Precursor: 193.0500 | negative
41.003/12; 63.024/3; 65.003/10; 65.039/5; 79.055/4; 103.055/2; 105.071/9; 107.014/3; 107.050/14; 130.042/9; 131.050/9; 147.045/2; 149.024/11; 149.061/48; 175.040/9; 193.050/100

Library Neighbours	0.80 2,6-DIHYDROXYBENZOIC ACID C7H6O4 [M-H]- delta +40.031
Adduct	[M-H]-
Formula	C10H10O4
Class	Benzene and substituted derivatives / Benzoic acids and derivatives
Np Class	Shikimates and Phenylpropanoids / Coumarins / Isocoumarins
Name	6-Hydroxymellein
Smiles	CC1Cc2cc(O)cc(O)c2C(=O)O1
Instrument	Orbitrap ID-X, MSn scans merged into one pseudo-MS2
Collision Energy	stepped or merged NCE 20/40/45/60
